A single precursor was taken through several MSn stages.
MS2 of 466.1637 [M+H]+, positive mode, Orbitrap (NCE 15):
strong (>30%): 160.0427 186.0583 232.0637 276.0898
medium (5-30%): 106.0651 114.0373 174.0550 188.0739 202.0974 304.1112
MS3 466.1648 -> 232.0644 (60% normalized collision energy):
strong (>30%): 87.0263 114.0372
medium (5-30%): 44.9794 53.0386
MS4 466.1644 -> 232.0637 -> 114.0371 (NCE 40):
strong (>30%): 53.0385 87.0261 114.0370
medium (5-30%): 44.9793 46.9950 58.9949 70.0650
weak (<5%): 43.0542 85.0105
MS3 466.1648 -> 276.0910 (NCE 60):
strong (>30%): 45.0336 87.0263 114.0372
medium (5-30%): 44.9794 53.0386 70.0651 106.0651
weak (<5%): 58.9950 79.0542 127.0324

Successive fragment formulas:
C21H28N3O7S+ -(C12H14N2O3)-> C9H14NO4S+ -(C4H6O4)-> C5H8NS+
C21H28N3O7S+ -(C10H10N2O2)-> C11H18NO5S+
formula	C21H27N3O7S
name	bacampicillin
smiles	CCOC(=O)OC(C)OC(=O)C1N2C(=O)C(NC(=O)C(N)c3ccccc3)C2SC1(C)C
